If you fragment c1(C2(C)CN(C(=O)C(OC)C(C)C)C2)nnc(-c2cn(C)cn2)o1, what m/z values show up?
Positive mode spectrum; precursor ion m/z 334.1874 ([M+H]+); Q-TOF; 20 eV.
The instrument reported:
Product m/z,Relative,Annotation
87.0814,80,C5H11O+
191.0937,999,C9H11N4O+
205.1094,43,C10H13N4O+
218.1042,27,C10H12N5O+
220.1202,376,C10H14N5O+
246.0993,153,C11H12N5O2+
274.1667,176,C14H20N5O+
302.1617,76,C15H20N5O2+
334.1879,787,C16H24N5O3+
